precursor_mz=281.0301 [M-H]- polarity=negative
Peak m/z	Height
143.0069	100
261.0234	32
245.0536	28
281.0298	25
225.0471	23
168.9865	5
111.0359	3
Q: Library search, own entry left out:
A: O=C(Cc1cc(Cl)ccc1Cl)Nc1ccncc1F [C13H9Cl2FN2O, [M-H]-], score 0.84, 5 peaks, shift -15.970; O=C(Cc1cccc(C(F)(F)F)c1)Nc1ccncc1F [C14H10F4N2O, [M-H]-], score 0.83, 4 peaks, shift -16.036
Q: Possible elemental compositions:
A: C14H7FN4S (-0.6 ppm), C13H9ClF2N2O (+0.8 ppm), C11H5F3N4O2 (+3.2 ppm), C13H11FO4S (+4.1 ppm), C8H12ClFN4O2S (+7.2 ppm); 49 CHNOPSFCl formulas within 10 ppm
Q: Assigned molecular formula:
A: C13H9ClF2N2O
Q: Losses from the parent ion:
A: FH (hydrogen fluoride) to 261.0234; ClH (hydrogen chloride) to 245.0536
Q: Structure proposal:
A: O=C(Cc1ccc(F)cc1Cl)Nc1ccncc1F
Q: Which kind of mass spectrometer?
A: Bruker timsTOF Pro 2
Q: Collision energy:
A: 20 eV
Q: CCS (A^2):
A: 159.0
